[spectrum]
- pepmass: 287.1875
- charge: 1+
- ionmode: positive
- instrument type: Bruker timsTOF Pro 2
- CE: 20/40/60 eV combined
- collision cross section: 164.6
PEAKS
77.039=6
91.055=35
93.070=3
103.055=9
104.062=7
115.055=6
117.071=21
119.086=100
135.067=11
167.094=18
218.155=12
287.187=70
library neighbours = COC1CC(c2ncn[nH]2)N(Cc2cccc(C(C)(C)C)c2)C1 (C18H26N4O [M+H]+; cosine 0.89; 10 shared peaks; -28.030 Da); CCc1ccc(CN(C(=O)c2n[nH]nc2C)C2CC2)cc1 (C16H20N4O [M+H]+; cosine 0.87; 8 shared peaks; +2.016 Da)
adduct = [M+H]+
neutral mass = 286.1794
candidate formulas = C16H22N4O (+3.0 ppm), C16H30S2 (+4.6 ppm), C10H24F2N4O3 (-5.0 ppm); 11 CHNOPSFCl formulas within 10 ppm
formula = C16H22N4O
fragments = 218.155 C14H20NO+, 167.094 C7H11N4O+, 135.067 C6H7N4+, 119.086 C9H11+, 117.071 C9H9+, 104.062 C8H8+, 103.055 C8H7+, 91.055 C7H7+
diagnostic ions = 91.055 = benzyl/tropylium; 77.039 = phenyl
smiles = CCc1ccccc1CN1CC(OC)CC1c1ncn[nH]1
